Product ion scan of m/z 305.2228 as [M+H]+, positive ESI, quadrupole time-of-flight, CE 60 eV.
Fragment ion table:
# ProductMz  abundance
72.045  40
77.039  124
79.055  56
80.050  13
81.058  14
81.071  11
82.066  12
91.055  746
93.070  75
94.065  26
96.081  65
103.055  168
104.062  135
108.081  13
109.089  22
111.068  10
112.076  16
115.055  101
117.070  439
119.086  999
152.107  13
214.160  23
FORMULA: C18H28N2O2
SMILES: Cc1cccc(CCN2CCCC(O)(CC(=O)N(C)C)C2)c1
NAME: 2-{3-hydroxy-1-[2-(3-methylphenyl)ethyl]piperidin-3-yl}-N,N-dimethylacetamide
